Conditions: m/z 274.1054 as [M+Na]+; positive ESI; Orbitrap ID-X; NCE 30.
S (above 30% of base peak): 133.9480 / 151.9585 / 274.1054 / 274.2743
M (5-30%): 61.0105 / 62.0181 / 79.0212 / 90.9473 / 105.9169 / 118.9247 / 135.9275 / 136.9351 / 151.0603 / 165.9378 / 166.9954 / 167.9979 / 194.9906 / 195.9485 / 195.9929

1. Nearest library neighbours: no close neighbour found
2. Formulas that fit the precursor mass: C13H17NO4 (+1.7 ppm), C11H19F2NOS (+2.5 ppm), C10H18FNO5 (-2.9 ppm), C14H13N5 (-3.6 ppm)
3. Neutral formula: C13H17NO4
4. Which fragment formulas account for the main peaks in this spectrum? 151.0603 C6H10NNaO2+
5. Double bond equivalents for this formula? 6
6. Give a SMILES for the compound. COc1ccccc1OCC(=O)N1CC(C)(O)C1
